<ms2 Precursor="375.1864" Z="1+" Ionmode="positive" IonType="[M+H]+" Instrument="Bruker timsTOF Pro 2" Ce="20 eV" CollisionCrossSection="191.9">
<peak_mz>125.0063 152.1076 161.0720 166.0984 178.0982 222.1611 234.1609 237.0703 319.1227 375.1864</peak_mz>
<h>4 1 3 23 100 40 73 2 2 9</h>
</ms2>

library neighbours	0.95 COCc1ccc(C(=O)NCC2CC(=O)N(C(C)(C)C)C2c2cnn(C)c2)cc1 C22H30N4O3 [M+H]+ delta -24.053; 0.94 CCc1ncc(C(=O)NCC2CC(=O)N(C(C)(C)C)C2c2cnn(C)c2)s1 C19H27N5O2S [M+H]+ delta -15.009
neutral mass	374.1776
candidate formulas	C16H27FN4O3S (+0.9 ppm), C11H28ClFN8OS (+3.2 ppm), C19H26N4O2S (+3.9 ppm); 76 CHNOPSFCl formulas within 10 ppm
formula	C19H26N4O2S
fragments	234.1609 C13H20N3O+; 222.1611 C12H20N3O+; 178.0982 C9H12N3O+
rdbe	9
groups	amide; lactam; thiophene; pyrazole
smiles	Cc1cc(C(=O)NCC2CC(=O)N(C(C)(C)C)C2c2cnn(C)c2)cs1
